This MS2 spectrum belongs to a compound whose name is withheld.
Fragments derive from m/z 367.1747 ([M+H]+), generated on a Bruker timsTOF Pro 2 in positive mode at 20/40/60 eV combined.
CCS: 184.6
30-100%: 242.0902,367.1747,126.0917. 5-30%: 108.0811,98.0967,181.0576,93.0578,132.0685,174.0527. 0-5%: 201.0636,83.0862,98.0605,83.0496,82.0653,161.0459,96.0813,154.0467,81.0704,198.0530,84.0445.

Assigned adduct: [M+H]+. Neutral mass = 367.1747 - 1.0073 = 366.1674 Da.
formula_candidates=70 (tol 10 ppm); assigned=C18H21F3N4O; error=+1.9 ppm; rdbe=9
Consistent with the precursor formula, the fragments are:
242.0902 C11H11F3N3+, loss of C7H11NO
126.0917 C7H12NO+, loss of C11H10F3N3
108.0811 C7H10N+, loss of C11H12F3N3O
98.0967 C6H12N+, loss of C12H10F3N3O
98.0605 C5H8NO+, loss of C13H14F3N3
83.0862 C6H11+, loss of C12H11F3N4O
Suggested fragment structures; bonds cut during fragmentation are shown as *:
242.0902 *Nc1cc(C)nn1-c1cccc(C(F)(F)F)c1
126.0917 *C(=O)C1CCNC(C)C1
98.0967 *C1CCNC(C)C1
With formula C18H21F3N4O, the structure that explains the spectrum is Cc1cc(NC(=O)C2CCNC(C)C2)n(-c2cccc(C(F)(F)F)c2)n1.
